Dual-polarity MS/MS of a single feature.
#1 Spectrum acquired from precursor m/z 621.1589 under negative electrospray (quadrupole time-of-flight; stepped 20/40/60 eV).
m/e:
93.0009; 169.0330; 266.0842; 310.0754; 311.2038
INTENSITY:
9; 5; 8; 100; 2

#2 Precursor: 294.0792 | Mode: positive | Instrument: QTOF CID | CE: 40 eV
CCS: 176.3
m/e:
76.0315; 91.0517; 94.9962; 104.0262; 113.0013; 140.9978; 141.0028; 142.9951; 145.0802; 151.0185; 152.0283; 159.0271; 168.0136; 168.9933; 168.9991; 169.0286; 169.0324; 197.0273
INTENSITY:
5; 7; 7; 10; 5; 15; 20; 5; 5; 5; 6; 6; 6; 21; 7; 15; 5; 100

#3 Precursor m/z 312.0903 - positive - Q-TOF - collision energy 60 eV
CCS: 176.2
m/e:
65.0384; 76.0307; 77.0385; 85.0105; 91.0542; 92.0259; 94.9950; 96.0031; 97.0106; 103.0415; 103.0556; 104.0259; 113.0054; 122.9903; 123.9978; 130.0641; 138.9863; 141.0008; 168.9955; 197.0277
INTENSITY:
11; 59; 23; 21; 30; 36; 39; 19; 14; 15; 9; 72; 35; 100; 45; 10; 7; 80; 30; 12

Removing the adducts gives 311.0831 from 621.1589 as [2M-H]-, 311.0825 from 294.0792 as [M+H-H2O]+, 311.0830 from 312.0903 as [M+H]+.
1. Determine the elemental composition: C14H17NO5S
2. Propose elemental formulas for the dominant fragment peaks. from the [2M-H]- precursor, 310.0754 C14H16NO5S-, 266.0842 C13H16NO3S-, 169.0330 C8H9O2S-, 93.0009 C2H5O2S-
3. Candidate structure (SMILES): CCS(=O)(=O)c1cccc(C(=O)NC2CC(C(=O)O)C2)c1
